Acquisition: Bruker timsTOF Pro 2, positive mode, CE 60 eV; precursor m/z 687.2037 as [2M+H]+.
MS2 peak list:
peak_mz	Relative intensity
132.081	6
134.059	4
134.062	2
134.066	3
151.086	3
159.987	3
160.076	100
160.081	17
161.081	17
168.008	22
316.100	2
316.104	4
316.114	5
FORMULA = C17H14FN3O4
FRAGMENTS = 168.008 C10H2NO2+, 160.076 C10H10NO+, 151.086 C8H11N2O+, 134.059 C8H8NO+, 132.081 C9H10N+
SMILES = CC(NC(=O)c1ccc([N+](=O)[O-])cc1F)c1ccc2c(c1)CC(=O)N2
